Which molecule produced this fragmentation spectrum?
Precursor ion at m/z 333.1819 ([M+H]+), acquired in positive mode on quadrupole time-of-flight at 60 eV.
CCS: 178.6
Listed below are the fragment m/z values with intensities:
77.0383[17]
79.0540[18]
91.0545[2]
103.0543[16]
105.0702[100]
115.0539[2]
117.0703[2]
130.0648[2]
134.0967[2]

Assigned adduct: [M+H]+. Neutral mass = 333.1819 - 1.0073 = 332.1746 Da.
Formula: C18H24N2O4, +3.1 ppm, RDBE 8 (one of 36 candidates at 10 ppm).
Product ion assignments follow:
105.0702 C8H9+, loss of C10H16N2O4
103.0543 C8H7+, loss of C10H18N2O4
79.0540 C6H7+, loss of C12H18N2O4
77.0383 C6H5+, loss of C12H20N2O4; phenyl
Rough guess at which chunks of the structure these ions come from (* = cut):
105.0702 *CCc1ccccc1
103.0543 *CCc1ccccc1
79.0540 *c1ccccc1
77.0383 *c1ccccc1
This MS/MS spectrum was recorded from CCOC(=O)C(C)NC(=O)C1CC(=O)N(CCc2ccccc2)C1, which has the formula C18H24N2O4.
